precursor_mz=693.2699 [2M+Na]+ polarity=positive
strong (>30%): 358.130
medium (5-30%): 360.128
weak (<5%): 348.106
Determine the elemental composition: C17H22ClN3O2
What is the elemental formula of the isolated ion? C34H44Cl2N6NaO4+
Which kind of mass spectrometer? Bruker timsTOF Pro 2
Energy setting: 20 eV
Collision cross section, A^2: 251.7
